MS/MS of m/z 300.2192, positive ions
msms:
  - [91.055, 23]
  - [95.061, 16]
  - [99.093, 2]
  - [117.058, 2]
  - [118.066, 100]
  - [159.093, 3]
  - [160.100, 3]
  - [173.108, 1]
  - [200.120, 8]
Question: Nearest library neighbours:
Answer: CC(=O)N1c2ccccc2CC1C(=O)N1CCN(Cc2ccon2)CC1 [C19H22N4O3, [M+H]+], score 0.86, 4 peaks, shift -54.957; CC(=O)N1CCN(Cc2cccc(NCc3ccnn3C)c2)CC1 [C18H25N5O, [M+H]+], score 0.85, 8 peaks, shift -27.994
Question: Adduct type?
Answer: [M+H]+
Question: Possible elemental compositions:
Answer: C16H30ClN3 (-3.0 ppm), C17H25N5 (+3.1 ppm), C11H27F2N5O2 (-4.5 ppm), C16H29NO4 (+7.6 ppm), C14H29N5S (-8.2 ppm); 6 CHNOPSFCl formulas within 10 ppm
Question: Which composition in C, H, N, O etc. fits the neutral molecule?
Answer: C17H25N5
Question: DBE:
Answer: 8
Question: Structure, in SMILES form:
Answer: CN1CCN(Cc2cccc(NCc3cnn(C)c3)c2)CC1
Question: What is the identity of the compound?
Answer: N-[(1-methyl-1H-pyrazol-4-yl)methyl]-3-[(4-methylpiperazin-1-yl)methyl]aniline
Question: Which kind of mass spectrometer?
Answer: Bruker timsTOF Pro 2
Question: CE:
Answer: 40 eV
Question: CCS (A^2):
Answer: 165.8
